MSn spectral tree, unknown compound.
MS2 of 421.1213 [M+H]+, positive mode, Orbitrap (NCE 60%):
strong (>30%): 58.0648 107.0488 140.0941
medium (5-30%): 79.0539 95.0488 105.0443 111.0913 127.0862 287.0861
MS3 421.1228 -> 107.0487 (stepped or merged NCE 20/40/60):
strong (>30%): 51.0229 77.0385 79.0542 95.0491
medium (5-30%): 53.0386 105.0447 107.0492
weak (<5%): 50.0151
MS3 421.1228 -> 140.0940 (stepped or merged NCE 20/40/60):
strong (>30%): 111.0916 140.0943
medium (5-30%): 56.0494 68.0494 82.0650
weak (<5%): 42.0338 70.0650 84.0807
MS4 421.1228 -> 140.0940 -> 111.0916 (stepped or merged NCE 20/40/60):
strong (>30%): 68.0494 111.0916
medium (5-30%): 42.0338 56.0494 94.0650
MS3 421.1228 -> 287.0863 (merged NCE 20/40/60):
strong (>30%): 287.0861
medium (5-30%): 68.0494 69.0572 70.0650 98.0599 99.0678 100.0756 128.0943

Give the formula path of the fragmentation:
C20H22FN2O5S+ -(C13H15FN2O4S)-> C7H7O+
C20H22FN2O5S+ -(C13H10FO4S)-> C7H12N2O+ -(CHO)-> C6H11N2+
C20H22FN2O5S+ -(C8H6O2)-> C12H16FN2O3S+
Formula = C20H21FN2O5S
Smiles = O=C(COc1ccccc1)N1CC2CN(S(=O)(=O)c3ccc(F)cc3)CC(C1)O2
